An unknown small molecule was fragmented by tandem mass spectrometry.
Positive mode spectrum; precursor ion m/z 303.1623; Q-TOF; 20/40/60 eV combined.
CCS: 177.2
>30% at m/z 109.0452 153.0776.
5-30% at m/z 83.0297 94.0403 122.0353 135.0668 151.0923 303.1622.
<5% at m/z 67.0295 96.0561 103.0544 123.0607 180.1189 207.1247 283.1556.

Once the [M+H]+ adduct is accounted for, M = 303.1623 - 1.0073 = 302.1550 Da.
Accurate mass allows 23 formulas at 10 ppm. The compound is C16H19FN4O (+2.4 ppm, 9 rings plus double bonds).
Interpretation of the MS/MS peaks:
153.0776 C6H9N4O+, loss of C10H11F
151.0923 C10H12F+, loss of C6H8N4O
122.0353 C5H4N3O+, loss of C11H16FN
109.0452 C7H6F+, loss of C9H14N4O; fluorobenzyl
94.0403 C4H4N3+, loss of C12H16FNO
Verdict: 3-amino-N-[1-(4-fluorophenyl)-2-methylpropyl]-N-methylpyrazine-2-carboxamide, formula C16H19FN4O, SMILES CC(C)C(c1ccc(F)cc1)N(C)C(=O)c1nccnc1N.
